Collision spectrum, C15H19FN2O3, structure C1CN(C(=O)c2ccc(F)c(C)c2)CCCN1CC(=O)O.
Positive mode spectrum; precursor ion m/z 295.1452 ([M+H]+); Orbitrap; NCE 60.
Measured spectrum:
# | m/e | abundance
1 | 137.040 | 100
2 | 109.045 | 39
3 | 137.050 | 20
4 | 127.055 | 15
5 | 83.029 | 4
